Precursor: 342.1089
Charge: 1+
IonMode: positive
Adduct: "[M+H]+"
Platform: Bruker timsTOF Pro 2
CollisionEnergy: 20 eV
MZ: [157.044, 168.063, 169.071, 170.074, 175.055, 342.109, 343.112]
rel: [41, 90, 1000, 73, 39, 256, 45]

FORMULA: C15H17F2N3O2S
GROUPS: aniline nitrogen; sulfonamide; benzene ring; imidazole; aryl fluoride
SMILES: CC(C)n1cnc(S(=O)(=O)N2CCCc3cc(F)cc(F)c32)c1
